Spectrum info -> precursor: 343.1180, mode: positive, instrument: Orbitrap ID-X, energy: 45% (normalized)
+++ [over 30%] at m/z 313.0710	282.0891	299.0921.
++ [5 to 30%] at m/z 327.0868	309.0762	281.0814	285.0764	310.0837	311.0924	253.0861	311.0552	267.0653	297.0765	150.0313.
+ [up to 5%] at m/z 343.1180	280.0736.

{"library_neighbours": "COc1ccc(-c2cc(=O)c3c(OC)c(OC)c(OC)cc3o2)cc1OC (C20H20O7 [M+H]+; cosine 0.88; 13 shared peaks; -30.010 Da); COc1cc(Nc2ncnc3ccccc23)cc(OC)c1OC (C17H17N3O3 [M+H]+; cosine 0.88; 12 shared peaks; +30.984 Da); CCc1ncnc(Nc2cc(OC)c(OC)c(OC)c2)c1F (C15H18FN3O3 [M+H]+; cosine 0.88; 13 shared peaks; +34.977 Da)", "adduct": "[M+H]+", "formula": "C19H18O6", "precursor_ion": "C19H19O6+", "fragments": "327.0868 C18H15O6+, 313.0710 C17H13O6+, 309.0762 C18H13O5+, 299.0921 C17H15O5+, 282.0891 C17H14O4+", "rdbe": "11", "class": "Phenylpropanoids and polyketides > Flavonoids > O-methylated flavonoids", "np_class": "Shikimates and Phenylpropanoids > Flavonoids", "smiles": "COc1ccc(-c2cc(=O)c3c(OC)c(OC)c(OC)cc3o2)cc1", "name": "Scutellarein tetramethyl ether"}
